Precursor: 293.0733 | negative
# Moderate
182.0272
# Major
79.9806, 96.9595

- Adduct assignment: [M+Cl]-
- Formula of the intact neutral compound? C11H18N2O3S
- formula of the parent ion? C11H18ClN2O3S-
- Can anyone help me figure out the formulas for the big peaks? 79.9806 H2NO2S-
- What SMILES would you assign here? C(C)(NCC(C)O)c1cccc(S(N)(=O)=O)c1
- MS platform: Orbitrap ID-X
- Energy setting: NCE 60%
